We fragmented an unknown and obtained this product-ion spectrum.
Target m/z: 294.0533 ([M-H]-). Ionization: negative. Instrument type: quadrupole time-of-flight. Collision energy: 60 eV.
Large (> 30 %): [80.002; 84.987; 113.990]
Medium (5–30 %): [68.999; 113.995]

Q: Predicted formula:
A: C10H12F3N3O2S
Q: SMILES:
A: COc1cnc(NC(=O)NCC2CC2C(F)(F)F)s1
